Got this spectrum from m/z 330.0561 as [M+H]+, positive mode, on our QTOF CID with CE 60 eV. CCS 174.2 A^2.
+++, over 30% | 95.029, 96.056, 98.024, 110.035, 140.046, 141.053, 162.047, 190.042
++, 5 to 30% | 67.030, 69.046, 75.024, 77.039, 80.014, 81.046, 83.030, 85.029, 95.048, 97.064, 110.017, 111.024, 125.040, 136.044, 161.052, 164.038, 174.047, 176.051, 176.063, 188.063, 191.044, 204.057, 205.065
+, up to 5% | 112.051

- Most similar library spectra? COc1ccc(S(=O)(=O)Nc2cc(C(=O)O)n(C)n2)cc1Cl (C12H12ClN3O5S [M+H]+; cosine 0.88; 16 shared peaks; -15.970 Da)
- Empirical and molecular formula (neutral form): C12H12FN3O5S
- Which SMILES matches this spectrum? COc1ccc(S(=O)(=O)Nc2cc(C(=O)O)n(C)n2)cc1F
